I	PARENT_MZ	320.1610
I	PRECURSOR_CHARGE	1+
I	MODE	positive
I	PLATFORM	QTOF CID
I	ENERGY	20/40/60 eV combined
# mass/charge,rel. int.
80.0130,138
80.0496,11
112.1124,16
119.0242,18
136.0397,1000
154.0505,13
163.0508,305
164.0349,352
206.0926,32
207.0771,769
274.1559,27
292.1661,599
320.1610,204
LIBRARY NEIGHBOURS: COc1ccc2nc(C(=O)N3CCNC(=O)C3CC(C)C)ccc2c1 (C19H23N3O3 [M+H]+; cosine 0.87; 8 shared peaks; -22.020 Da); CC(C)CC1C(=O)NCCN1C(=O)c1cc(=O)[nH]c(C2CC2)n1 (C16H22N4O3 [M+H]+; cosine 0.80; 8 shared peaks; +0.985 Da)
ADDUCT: [M+H]+
FORMULA: C16H21N3O4
PRECURSOR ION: C16H22N3O4+
FRAGMENTS: 292.1661 C15H22N3O3+; 207.0771 C10H11N2O3+; 206.0926 C10H12N3O2+; 164.0349 C8H6NO3+; 163.0508 C8H7N2O2+; 136.0397 C7H6NO2+; 80.0130 C4H2NO+
GROUPS: amide; lactam; pyridine; piperazine
SMILES: CC(C)CC1C(=O)NCCN1C(=O)c1ccc2c(n1)OCCO2
